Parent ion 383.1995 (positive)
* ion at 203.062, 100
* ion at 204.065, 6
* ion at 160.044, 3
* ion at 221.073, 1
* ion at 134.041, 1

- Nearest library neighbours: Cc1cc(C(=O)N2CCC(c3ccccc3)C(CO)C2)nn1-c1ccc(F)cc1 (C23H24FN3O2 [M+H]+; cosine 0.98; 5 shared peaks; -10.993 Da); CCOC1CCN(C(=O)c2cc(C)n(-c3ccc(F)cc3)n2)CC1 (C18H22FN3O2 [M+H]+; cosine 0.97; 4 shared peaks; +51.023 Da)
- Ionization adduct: [M+H]+
- Exact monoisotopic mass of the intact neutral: 382.1917
- Possible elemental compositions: C20H23FN6O (+1.3 ppm), C13H31N6O3PS (+1.6 ppm), C12H27F5N6S (-4.1 ppm), C16H32Cl2N4O2 (+5.2 ppm), C18H33Cl2FN2O (-8.3 ppm); 70 CHNOPSFCl formulas within 10 ppm
- Neutral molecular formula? C20H23FN6O
- Sum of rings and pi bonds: 12
- Molecular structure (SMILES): CCc1nc(C2CCN(C(=O)c3cc(C)n(-c4ccc(F)cc4)n3)CC2)n[nH]1
- Instrument: Bruker timsTOF Pro 2
- Energy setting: 40 eV
- Collision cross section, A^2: 189.9
